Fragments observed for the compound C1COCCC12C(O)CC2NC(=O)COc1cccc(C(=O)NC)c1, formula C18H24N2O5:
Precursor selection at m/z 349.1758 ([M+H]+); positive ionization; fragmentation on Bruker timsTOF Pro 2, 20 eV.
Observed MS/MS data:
#ProductMz,INTENSITY,Ion
123.081,36,C8H11O+
178.051,25,C9H8NO3+
209.093,100,C10H13N2O3+
300.124,20,C17H18NO4+
301.155,35,C17H21N2O3+
313.155,33,C18H21N2O3+
331.166,21,C18H23N2O4+
349.176,64,C18H25N2O5+
